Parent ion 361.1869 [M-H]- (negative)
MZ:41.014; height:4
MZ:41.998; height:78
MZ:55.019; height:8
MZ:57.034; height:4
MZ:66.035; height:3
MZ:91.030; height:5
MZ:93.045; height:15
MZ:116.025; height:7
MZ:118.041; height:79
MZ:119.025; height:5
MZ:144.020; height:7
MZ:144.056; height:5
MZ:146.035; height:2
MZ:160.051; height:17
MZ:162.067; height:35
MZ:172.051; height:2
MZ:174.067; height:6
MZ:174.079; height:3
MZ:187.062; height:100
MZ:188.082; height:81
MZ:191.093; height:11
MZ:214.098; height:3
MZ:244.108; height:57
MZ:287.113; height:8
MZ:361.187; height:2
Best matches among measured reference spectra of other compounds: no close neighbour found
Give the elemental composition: C18H26N4O4
Do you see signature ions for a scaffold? 41.998 = cyanate
Functional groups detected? amide; carbamate; pyridine
Report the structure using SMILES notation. CC(C)C(=O)Nc1ncccc1C(=O)NC1CN(C(=O)OC(C)(C)C)C1
Instrument: Orbitrap ID-X, MSn scans merged into one pseudo-MS2
Collision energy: stepped or merged NCE 20/30/40/60
